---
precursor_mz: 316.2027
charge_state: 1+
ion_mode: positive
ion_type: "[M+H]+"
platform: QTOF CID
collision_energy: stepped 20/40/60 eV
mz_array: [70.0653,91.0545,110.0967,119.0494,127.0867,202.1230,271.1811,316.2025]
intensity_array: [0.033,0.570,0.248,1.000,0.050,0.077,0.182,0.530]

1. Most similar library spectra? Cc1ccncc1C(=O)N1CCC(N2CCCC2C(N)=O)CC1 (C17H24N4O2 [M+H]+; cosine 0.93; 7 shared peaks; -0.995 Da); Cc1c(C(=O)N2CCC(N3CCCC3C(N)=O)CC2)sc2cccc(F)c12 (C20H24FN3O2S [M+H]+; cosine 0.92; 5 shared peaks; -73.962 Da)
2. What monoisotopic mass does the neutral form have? 315.1947
3. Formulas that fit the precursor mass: C11H25N9S (+0.2 ppm), C18H25N3O2 (+2.4 ppm), C16H30NO3P (-2.9 ppm), C12H27F2N3O4 (-4.9 ppm), C13H23F2N7 (-9.1 ppm); 18 CHNOPSFCl formulas within 10 ppm
4. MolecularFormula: C18H25N3O2
5. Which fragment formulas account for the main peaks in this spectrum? 271.1811 C17H23N2O+; 202.1230 C13H16NO+; 127.0867 C6H11N2O+; 119.0494 C8H7O+; 110.0967 C7H12N+; 91.0545 C7H7+; 70.0653 C4H8N+
6. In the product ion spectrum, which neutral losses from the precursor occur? CH3NO (formamide (or NH3 + CO)) to 271.1811
7. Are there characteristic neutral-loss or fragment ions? 70.0653 = pyrrolinium (proline/pyrrolidine immonium)
8. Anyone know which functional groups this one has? amide, tertiary amine, benzene ring, piperidine, pyrrolidine
9. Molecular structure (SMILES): Cc1ccccc1C(=O)N1CCC(N2CCCC2C(N)=O)CC1
